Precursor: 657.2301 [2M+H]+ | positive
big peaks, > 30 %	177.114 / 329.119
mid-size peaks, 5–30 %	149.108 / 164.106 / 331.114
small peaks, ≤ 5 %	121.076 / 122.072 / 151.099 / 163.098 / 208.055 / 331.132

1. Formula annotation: C15H16N6OS
2. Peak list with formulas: 329.119 C15H17N6OS+, 208.055 C9H10N3OS+, 177.114 C9H13N4+, 151.099 C7H11N4+, 122.072 C6H8N3+
3. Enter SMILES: N#Cc1ccsc1NC(=O)CN1CCn2c(nnc2C2CC2)C1
4. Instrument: Bruker timsTOF Pro 2
5. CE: 60 eV
6. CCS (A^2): 242.1
